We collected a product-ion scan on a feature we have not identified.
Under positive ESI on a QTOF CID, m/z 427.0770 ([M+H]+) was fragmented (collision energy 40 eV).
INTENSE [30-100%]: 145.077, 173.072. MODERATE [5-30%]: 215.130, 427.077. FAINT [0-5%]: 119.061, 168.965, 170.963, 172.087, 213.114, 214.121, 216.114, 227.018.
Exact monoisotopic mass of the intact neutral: 426.0691
Exercise: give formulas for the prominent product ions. 216.114 C12H14N3O+, 215.130 C12H15N4+, 173.072 C10H9N2O+, 145.077 C9H9N2+
Determine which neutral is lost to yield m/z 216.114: C8H6BrNO
What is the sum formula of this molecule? C20H19BrN4O2
Rings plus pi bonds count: 13
2D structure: Cc1cccn2cc(CC(=O)N3CCNC(=O)C3c3ccc(Br)cc3)nc12
